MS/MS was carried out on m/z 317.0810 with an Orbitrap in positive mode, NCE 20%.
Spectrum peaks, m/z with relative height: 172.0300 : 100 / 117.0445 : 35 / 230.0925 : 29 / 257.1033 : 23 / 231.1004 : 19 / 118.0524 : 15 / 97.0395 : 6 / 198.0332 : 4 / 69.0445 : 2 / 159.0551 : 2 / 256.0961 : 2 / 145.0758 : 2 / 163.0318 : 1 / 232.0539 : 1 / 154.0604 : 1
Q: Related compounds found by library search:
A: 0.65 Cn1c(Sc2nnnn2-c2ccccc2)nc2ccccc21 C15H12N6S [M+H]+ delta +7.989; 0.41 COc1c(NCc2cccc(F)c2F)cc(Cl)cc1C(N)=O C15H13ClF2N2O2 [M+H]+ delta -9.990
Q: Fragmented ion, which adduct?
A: [M+H]+
Q: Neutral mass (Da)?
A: 316.0742
Q: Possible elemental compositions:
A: C12H14ClFN4O3 (-0.4 ppm), C13H12N6O2S (-1.6 ppm), C15H15F3O2S (-2.4 ppm), C10H18F2N2O3S2 (+3.3 ppm); 37 CHNOPSFCl formulas within 5 ppm
Q: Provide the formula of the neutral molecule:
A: C13H12N6O2S
Q: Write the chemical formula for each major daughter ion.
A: 172.0300 C6H8N2O2S+; 97.0395 C4H5N2O+
Q: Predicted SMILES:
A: Cn1c(Sc2nnnn2-c2ccccc2)cc(=O)n(C)c1=O
Q: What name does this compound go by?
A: 1,3-dimethyl-6-[(1-phenyl-1H-tetraazol-5-yl)sulfanyl]-2,4(1H,3H)-pyrimidinedione
